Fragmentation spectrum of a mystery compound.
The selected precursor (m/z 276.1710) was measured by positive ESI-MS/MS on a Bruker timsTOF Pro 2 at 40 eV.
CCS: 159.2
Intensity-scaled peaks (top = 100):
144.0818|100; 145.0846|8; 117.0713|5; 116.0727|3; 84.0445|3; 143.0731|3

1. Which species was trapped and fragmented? [M+H]+
2. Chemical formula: C15H21N3O2
3. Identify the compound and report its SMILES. COC(CN)CC(=O)NCCc1c[nH]c2ccccc12
